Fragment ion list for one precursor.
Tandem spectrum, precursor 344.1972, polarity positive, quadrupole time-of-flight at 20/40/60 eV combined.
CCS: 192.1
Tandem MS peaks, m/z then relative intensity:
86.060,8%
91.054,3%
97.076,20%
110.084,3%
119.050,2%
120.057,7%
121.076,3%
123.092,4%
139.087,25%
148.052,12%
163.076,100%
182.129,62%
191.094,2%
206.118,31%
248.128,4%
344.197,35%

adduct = [M+H]+
formula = C19H25N3O3
rdbe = 9
smiles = c1(C(C)C)ccc(C(=O)N2CCOCC2c2c(C)n[nH]c2C)c(O)c1
